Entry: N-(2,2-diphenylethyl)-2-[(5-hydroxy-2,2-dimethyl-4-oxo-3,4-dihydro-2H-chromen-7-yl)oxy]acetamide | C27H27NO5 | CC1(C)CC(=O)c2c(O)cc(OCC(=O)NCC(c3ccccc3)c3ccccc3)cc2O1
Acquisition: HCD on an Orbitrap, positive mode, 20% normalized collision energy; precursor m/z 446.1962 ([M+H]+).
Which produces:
120.0806:7[C8H10N+] 181.1011:91[C14H13+] 198.1276:8[C14H16N+] 209.0809:4[C11H13O4+] 221.0809:13[C12H13O4+] 249.0757:24[C13H13O5+] 266.1022:23[C13H16NO5+] 368.1490:3[C21H22NO5+] 390.1334:4[C23H20NO5+] 446.1954:100[C27H28NO5+]
